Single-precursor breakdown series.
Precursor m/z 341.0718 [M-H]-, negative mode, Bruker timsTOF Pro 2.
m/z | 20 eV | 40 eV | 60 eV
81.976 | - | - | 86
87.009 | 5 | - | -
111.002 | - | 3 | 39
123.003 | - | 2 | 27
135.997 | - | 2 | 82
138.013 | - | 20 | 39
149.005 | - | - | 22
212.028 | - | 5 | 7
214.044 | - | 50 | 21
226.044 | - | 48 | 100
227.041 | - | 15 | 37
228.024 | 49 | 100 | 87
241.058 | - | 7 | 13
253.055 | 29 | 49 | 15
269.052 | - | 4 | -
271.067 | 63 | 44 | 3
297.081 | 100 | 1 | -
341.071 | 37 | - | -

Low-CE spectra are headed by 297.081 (C15H13N4OS-); high-CE spectra are headed by 226.044 (C12H8N3S-).
Q: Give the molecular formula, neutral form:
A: C16H14N4O3S
Q: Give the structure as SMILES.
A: O=C(O)C1CN(c2ncnc3c(-c4ccccc4)nsc23)CCO1
